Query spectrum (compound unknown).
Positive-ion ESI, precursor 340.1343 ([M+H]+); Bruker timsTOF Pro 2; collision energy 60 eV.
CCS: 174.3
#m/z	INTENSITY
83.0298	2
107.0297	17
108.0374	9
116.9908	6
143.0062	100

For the [M+H]+ case the neutral comes to 340.1343 - 1.0073 = 339.1270 Da.
55 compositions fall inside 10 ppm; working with C15H19ClFN5O (+2.4 ppm; RDBE 8).
Here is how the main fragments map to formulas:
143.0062 C7H5ClF+, loss of C8H15N5O
108.0374 C7H5F+, loss of C8H15ClN5O
107.0297 C7H4F+, loss of C8H16ClN5O
Here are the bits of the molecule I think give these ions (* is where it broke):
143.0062 *Cc1ccc(F)c(Cl)c1
108.0374 *Cc1ccc(F)c(*)c1
107.0297 *Cc1ccc(F)c(*)c1
Everything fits 1-{1-[(3-chloro-4-fluorophenyl)methyl]-1H-1,2,3,4-tetrazol-5-yl}-3-(methoxymethyl)piperidine, C15H19ClFN5O, SMILES C1CCC(COC)CN1c1nnnn1Cc1ccc(F)c(Cl)c1.
